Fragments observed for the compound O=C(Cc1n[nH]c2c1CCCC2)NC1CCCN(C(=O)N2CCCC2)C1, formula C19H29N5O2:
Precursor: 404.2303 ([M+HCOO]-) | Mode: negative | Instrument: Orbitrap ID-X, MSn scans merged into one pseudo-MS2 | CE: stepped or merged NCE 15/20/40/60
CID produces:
44.9977 | 23; 107.0615 | 32; 133.0772 | 3; 135.0927 | 100; 358.2248 | 64
